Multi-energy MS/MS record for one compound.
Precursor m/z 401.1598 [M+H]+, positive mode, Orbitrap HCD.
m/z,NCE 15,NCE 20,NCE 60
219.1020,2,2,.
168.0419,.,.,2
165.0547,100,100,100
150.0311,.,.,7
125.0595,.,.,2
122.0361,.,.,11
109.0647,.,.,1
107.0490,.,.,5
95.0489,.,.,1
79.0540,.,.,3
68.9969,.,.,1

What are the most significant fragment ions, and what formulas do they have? 165.0547 C9H9O3+; 122.0361 C7H6O2+
Q: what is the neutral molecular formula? C22H24O7
Molecule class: Azaphilones
Which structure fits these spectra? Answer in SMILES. OC1CC2=C(COC(C=CC)=C2)C(=O)C1(C)OC(=O)c1c(C)cc(O)cc1OC
Name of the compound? Kasanosin C
